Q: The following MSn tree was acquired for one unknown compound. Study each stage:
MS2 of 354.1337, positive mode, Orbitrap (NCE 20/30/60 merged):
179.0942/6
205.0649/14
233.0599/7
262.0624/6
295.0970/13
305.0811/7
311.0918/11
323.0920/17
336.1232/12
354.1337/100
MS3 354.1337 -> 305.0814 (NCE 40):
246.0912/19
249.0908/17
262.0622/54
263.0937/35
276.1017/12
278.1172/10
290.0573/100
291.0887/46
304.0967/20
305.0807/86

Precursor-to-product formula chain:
C20H20NO5+ -(CH7NO)-> C19H13O4+
Q: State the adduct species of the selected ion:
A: [M+H]+
Q: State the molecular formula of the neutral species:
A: C20H19NO5
Q: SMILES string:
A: COc1cc2c(cc1O)C1(Cc3ccc4c(c3C1=O)OCO4)N(C)CC2
Q: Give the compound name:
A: Parfumine
Q: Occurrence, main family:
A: Papaveraceae
